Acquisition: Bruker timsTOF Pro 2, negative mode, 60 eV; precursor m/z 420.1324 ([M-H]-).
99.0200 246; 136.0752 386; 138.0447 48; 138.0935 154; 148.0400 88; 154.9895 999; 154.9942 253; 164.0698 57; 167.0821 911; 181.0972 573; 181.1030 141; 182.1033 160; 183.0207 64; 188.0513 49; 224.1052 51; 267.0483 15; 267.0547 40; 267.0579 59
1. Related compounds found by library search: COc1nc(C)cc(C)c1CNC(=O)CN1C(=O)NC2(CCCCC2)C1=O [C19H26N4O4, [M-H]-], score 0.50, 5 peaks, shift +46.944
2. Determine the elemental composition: C20H24ClN3O5
3. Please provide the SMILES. O=C(CN1C(=O)NC2(CCCCC2)C1=O)NCCc1cc(Cl)c2c(c1)OCCO2
4. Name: N-[2-(8-chloro-2,3-dihydro-1,4-benzodioxin-6-yl)ethyl]-2-{2,4-dioxo-1,3-diazaspiro[4.5]decan-3-yl}acetamide
